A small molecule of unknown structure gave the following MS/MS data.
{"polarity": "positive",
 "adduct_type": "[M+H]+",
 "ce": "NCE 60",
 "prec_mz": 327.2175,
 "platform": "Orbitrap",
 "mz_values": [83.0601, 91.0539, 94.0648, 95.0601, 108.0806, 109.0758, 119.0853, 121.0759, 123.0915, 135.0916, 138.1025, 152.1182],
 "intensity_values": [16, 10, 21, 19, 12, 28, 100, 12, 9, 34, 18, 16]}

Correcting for [M+H]+, the parent compound comes out at 327.2175 - 1.0073 = 326.2102 Da.
Formula: C19H26N4O, -1.3 ppm, RDBE 9 (one of 11 candidates at 5 ppm).
Taking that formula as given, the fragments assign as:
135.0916 C8H11N2+, loss of C11H16N2O
119.0853 C9H11+, loss of C10H16N4O
109.0758 C6H9N2+, loss of C13H18N2O
95.0601 C5H7N2+, loss of C14H20N2O
94.0648 C6H8N+, loss of C13H19N3O
Structural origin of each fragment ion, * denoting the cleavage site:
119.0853 *Cc1cccc(CC)c1
109.0758 *CC(*)c1cncn1C
95.0601 *C(*)c1cncn1C
Note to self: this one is CCc1cccc(CC(=O)NCC2CNCC2c2cncn2C)c1, C19H26N4O.
